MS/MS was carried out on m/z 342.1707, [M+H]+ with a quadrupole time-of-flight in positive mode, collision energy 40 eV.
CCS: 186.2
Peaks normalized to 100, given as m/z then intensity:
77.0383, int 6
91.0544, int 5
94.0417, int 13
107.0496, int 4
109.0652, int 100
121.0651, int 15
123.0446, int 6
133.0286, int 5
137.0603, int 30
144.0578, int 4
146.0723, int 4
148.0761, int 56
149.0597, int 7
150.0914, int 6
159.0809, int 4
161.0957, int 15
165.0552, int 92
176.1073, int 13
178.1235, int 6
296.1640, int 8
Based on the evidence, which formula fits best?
C20H23NO4
Candidate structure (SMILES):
COc1ccc(C2CCN(C(C(=O)O)c3cccc(OC)c3)C2)cc1
